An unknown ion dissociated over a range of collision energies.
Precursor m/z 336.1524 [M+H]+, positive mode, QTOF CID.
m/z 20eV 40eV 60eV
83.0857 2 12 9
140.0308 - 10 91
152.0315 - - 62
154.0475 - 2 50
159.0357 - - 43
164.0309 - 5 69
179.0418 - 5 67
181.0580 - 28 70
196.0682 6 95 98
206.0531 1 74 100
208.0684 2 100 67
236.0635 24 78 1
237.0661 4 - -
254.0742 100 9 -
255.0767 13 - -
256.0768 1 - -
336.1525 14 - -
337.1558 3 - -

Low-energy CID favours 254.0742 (C11H10F2N3O2+), whereas high-energy CID favours 206.0531 (C10H6F2N3+).
Predicted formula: C17H19F2N3O2
Compound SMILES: O=C(COC1CCCCC1)Nc1cc(-c2c(F)cccc2F)[nH]n1
